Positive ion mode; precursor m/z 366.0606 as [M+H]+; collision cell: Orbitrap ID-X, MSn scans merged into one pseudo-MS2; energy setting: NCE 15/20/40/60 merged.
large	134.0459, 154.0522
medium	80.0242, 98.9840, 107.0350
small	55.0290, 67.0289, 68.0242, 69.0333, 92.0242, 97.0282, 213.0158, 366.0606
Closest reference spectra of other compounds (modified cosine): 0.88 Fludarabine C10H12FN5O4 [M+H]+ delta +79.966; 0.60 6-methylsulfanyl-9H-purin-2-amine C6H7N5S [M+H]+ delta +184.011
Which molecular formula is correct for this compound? C10H13FN5O7P
For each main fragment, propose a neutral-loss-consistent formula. 154.0522 C5H5FN5+; 134.0459 C5H4N5+; 98.9840 H4O4P+
Class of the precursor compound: Nucleosides, nucleotides, and analogues > Purine nucleotides > Purine ribonucleotides
What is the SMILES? Nc1nc(F)nc2c1ncn2C1OC(COP(=O)(O)O)C(O)C1O
Common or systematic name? fludarabine phosphate
